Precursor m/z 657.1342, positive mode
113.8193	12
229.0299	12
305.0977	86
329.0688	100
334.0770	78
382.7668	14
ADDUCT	[2M+H]+
FORMULA	C15H12N4O3S
PRECURSOR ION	C30H25N8O6S2+
INSTRUMENT	Bruker timsTOF Pro 2
COLLISION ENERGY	20 eV
CCS	239.7
